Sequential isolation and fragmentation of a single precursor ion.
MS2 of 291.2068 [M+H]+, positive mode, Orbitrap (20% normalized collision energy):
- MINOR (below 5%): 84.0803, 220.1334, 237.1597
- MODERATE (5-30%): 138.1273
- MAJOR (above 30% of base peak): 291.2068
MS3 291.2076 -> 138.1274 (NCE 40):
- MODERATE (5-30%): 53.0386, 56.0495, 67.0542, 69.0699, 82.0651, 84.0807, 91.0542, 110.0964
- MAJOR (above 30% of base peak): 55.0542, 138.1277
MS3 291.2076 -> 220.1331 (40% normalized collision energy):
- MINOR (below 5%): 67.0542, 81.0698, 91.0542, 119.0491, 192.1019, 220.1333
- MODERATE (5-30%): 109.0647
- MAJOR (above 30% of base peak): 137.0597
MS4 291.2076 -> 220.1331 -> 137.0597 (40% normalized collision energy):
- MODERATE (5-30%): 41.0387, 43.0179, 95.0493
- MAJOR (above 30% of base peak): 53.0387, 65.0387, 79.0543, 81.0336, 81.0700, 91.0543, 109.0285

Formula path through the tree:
C17H27N2O2+ -(C8H11NO2)-> C9H16N+
C17H27N2O2+ -(C4H9N)-> C13H18NO2+ -(C5H9N)-> C8H9O2+
1. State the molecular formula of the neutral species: C17H26N2O2
2. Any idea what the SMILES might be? c1cc(C(C)C)c(C(=O)NC2CCN(CC3CC3)CC2)o1
